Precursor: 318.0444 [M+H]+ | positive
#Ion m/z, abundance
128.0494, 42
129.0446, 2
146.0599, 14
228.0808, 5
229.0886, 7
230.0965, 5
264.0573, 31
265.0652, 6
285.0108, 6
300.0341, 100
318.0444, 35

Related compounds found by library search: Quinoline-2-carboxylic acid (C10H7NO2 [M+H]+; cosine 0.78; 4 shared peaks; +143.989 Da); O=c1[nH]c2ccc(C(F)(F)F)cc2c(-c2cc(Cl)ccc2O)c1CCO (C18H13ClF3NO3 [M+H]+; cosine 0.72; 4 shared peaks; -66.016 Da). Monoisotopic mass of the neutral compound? 317.0374. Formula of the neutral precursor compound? C17H13Cl2NO. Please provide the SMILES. OC(Cc1ccc2ccccc2n1)c1ccc(Cl)c(Cl)c1. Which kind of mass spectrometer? Orbitrap ID-X, MSn scans merged into one pseudo-MS2. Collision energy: NCE 15/20/40/60 merged.
